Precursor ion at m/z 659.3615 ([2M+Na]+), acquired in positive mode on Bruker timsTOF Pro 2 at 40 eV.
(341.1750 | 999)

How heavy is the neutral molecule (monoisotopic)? 318.1856
What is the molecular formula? C17H23FN4O
Elemental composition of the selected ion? C34H46F2N8NaO2+
